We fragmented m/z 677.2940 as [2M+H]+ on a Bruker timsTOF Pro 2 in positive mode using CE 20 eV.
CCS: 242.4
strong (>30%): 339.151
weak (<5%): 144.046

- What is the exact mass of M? 338.1431
- Identify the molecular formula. C20H19FN2O2
- What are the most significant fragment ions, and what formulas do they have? 339.151 C20H20FN2O2+
- Top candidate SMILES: O=C(c1cccc2cc[nH]c12)N1CCCC1COc1ccc(F)cc1
